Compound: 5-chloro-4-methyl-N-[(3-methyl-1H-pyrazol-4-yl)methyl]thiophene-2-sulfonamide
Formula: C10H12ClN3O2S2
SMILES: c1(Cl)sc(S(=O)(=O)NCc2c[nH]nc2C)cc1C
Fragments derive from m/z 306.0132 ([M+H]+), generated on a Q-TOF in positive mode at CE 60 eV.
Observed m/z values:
Strong, > 30 %: 118.972 [C4H4ClS+]; 95.061 [C5H7N2+]; 87.000
Medium, 5–30 %: 130.972 [C5H4ClS+]; 110.072 [C5H8N3+]; 96.059; 93.045 [C5H5N2+]; 83.061 [C4H7N2+]; 78.941; 69.046 [C3H5N2+]; 68.050; 66.035 [C4H4N+]
